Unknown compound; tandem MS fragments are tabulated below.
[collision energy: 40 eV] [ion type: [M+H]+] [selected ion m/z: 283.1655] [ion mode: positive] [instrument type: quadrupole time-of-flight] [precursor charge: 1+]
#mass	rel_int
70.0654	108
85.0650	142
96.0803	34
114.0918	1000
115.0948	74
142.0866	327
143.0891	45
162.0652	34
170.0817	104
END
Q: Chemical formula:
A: C14H22N2O4
Q: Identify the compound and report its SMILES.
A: O=C(CN1CCCCC(O)C1=O)N1CC2(CCOC2)C1
